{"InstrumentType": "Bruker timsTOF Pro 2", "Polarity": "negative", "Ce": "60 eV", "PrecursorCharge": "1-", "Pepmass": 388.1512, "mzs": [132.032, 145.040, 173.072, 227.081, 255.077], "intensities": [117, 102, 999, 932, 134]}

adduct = [M+HCOO]-
formula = C18H21N3O4
fragments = 255.077 C14H11N2O3-, 227.081 C13H11N2O2-, 173.072 C10H9N2O-
groups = amide, benzene ring, morpholine
smiles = O=C(CCC(=O)N1CCOCC1)Nc1ccc2oc(C3CC3)nc2c1
